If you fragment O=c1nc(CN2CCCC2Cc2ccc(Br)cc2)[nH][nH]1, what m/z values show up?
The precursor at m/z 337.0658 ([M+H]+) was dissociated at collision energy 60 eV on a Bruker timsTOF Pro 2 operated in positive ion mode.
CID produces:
82.0665 | 4 / 86.0366 | 3 / 89.0394 | 6 / 90.0473 | 15 / 98.0359 | 39 / 104.0631 | 5 / 115.0548 | 9 / 116.0629 | 19 / 127.0556 | 2 / 128.0628 | 14 / 129.0708 | 26 / 143.0882 | 4 / 144.0937 | 2 / 167.0939 | 3 / 168.9655 | 100 / 252.0402 | 2
